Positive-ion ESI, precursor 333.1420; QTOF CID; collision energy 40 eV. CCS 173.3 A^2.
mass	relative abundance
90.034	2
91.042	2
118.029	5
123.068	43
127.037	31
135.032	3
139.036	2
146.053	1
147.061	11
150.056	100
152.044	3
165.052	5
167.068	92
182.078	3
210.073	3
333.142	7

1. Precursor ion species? [M+H]+
2. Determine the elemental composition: C18H18F2N2O2
3. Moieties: amide, methoxy, benzene ring, pyridine, pyrrolidine, aryl fluoride
4. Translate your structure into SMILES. COc1ccc(CC(=O)N2CCCC2c2ccc(F)c(F)c2)nc1
